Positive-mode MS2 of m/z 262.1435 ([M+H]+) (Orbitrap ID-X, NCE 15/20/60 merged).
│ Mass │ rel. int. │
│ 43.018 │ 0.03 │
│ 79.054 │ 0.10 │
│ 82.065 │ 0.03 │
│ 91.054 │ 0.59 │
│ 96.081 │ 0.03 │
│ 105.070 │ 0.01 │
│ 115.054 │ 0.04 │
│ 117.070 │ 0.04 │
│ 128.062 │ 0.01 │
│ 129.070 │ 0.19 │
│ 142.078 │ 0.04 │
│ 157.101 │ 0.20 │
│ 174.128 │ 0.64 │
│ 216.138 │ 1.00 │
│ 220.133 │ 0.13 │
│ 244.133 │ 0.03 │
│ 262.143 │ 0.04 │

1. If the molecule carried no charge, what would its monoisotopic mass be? 261.1365
2. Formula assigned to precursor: C15H20NO3+
3. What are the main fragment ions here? 216.138 C14H18NO+, 174.128 C12H16N+, 157.101 C12H13+, 129.070 C10H9+, 91.054 C7H7+
4. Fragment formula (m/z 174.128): C12H16N+
5. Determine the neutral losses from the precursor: CH2O2 (formic acid (or H2O + CO)) to 216.138
6. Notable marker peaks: 91.054 = benzyl/tropylium
7. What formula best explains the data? C15H19NO3
8. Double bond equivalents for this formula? 7
9. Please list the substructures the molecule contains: carboxylic acid, amide, benzene ring
10. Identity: 1-acetamido-4-phenylcyclohexane-1-carboxylic acid
11. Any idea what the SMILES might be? CC(=O)NC1(C(=O)O)CCC(c2ccccc2)CC1
